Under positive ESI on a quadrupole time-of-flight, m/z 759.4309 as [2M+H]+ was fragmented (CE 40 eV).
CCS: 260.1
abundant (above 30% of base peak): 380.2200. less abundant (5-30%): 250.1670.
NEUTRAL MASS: 379.2121
FORMULA: C20H25N7O
FRAGMENTS: 380.2200 C20H26N7O+; 250.1670 C12H20N5O+
NAME: 4-[(3R)-3-{[(1H-indazol-7-yl)methyl]amino}pyrrolidin-1-yl]-N,5,6-trimethylpyrimidine-2-carboxamide
SMILES: Cc1nc(C(=O)NC)nc(N2CCC(NCc3cccc4cn[nH]c34)C2)c1C
